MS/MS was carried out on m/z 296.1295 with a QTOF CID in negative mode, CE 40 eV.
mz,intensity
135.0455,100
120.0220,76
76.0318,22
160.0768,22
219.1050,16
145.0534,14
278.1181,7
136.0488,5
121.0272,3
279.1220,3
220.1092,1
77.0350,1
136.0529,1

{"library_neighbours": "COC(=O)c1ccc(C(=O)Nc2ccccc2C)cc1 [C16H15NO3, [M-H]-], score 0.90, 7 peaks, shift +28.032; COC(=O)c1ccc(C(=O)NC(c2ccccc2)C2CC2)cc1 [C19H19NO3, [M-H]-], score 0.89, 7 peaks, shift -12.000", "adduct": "[M-H]-", "candidate_formulas": "C18H19NO3 (+1.0 ppm), C11H19N7OS (-1.4 ppm), C11H25ClN3O2P (-1.7 ppm), C13H20ClN5O (+3.8 ppm); 27 CHNOPSFCl formulas within 10 ppm", "formula": "C18H19NO3", "fragments": "278.1181 C18H16NO2-; 160.0768 C10H10NO-; 145.0534 C9H7NO-; 135.0455 C8H7O2-; 120.0220 C7H4O2-; 76.0318 C6H4-", "neutral_losses": "H2O (water) to 278.1181", "groups": "ester; amide; methoxy; benzene ring", "name": "methyl 4-[(2-ethyl-6-methylphenyl)carbamoyl]benzoate", "smiles": "CCc1cccc(C)c1NC(=O)c1ccc(C(=O)OC)cc1"}
